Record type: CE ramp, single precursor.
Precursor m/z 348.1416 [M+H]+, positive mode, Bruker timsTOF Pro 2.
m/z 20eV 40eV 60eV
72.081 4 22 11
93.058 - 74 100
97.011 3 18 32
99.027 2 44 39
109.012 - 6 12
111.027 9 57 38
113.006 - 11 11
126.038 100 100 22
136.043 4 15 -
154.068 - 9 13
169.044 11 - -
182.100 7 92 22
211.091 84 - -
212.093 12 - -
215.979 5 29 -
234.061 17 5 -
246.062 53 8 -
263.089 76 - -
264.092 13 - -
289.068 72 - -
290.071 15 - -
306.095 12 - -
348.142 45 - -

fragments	306.095 C11H20N3O3S2+, 289.068 C11H17N2O3S2+, 263.089 C10H19N2O2S2+, 246.062 C10H16NO2S2+, 234.061 C9H16NO2S2+, 215.979 C7H6NO3S2+, 211.091 C10H15N2OS+, 169.044 C7H9N2OS+
formula	C14H25N3O3S2
smiles	O=S(=O)(c1ccc(CCNC(=O)NC(C)C)s1)N(CC)CC
name	1-{2-[5-(diethylsulfamoyl)thiophen-2-yl]ethyl}-3-(propan-2-yl)urea
